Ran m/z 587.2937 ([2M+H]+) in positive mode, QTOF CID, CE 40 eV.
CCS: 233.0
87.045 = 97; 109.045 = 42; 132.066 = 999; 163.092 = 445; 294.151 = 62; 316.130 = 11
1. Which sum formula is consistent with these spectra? C16H20FNO3
2. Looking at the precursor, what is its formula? C32H41F2N2O6+
3. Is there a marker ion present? 109.045 = fluorobenzyl
4. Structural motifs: amide, benzene ring, aryl fluoride
5. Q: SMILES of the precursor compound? O=C(NC1(c2ccc(F)cc2)CCCC1)C1COCCO1
